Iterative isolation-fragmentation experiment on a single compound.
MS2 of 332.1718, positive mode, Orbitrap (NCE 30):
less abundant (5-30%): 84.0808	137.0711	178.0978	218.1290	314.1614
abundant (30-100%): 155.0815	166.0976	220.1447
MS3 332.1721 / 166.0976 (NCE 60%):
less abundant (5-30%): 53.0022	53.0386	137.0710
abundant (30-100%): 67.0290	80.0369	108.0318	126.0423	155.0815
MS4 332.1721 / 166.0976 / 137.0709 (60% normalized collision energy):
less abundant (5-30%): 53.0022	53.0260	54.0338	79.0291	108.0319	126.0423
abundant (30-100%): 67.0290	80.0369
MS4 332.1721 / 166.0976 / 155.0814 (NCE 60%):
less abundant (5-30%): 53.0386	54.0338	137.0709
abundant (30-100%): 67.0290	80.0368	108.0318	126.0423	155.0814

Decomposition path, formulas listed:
C16H22N5O3+, minus C8H10N2O2 gives C8H12N3O+, minus CH3N gives C7H9N2O+
adduct	[M+H]+
formula	C16H21N5O3
smiles	CCCc1cc(C(=O)N2CCC(n3cc(C(=O)O)cn3)CC2)n[nH]1
